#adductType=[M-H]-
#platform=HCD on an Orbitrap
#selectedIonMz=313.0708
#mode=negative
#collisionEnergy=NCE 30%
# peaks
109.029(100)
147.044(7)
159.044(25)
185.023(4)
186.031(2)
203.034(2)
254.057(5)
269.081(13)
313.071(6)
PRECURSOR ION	C17H13O6-
NEUTRAL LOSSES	CO2 (carbon dioxide) to 269.081
FORMULA	C17H14O6
RDBE	11
SMILES	O=C(O)C=Cc1ccc(O)c(O)c1C=Cc1ccc(O)c(O)c1
NAME	salvianolic acid F
